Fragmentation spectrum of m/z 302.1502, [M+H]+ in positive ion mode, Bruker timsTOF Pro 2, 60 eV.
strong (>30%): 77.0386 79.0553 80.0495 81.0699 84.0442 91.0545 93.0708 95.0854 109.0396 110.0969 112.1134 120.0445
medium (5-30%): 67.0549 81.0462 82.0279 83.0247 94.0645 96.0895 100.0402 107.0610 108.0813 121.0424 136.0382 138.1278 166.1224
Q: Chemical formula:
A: C16H19N3O3
Q: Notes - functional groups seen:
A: amide, pyrrolidine, furan
Q: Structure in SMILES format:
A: O=C(CCc1nc(-c2ccoc2)no1)N1CCC(C2CC2)C1
